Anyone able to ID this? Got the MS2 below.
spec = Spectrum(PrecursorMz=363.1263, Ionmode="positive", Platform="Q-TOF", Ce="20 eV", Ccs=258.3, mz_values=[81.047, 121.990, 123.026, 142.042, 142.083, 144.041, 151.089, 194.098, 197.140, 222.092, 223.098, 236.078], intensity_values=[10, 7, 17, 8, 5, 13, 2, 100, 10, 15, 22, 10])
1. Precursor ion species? [M+H]+
2. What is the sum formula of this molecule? C19H20ClFN2O2
3. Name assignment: (2S)-N-[(3-chlorophenyl)methyl]-2-[(2-fluorophenyl)formamido]-3-methylbutanamide
4. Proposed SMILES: c1(CNC(=O)C(NC(=O)c2ccccc2F)C(C)C)cccc(Cl)c1
